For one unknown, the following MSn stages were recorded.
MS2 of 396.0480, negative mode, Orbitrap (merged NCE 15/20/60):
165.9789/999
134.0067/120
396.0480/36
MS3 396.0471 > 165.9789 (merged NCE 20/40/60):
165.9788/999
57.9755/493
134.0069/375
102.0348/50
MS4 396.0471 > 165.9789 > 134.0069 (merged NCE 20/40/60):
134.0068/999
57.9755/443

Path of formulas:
C19H14N3O3S2- -(C12H10N2O3)-> C7H4NS2- -(S)-> C7H4NS-
Adduct	[M-H]-
Formula	C19H15N3O3S2
Class	Cinnamic acids and derivatives / Hydroxycinnamic acids and derivatives
Smiles	COc1cc(C=C(C#N)C(N)=O)cc(CSc2nc3ccccc3s2)c1O
Name	Tyrphostin AG 825
